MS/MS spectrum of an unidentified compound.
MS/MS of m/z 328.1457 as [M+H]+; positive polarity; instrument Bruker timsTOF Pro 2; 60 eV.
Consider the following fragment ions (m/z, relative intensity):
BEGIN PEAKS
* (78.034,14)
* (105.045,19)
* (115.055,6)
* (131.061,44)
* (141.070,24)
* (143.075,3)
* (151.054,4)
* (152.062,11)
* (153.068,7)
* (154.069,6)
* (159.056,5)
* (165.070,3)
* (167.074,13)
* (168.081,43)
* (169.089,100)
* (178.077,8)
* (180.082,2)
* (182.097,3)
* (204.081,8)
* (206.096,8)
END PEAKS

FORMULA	C21H17N3O
SMILES	O=c1cc(CNc2ccc(-c3ccccc3)cc2)nc2ccccn12
